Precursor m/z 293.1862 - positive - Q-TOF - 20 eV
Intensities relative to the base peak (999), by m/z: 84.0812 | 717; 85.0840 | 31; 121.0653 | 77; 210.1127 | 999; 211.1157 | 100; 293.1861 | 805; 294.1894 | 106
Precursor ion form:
[M+H]+
Which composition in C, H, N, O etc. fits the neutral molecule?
C16H24N2O3
Any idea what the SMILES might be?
COc1cccc(CN(C)C(=O)COC2CCNCC2)c1
Name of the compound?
N-[(3-methoxyphenyl)methyl]-N-methyl-2-(piperidin-4-yloxy)acetamide
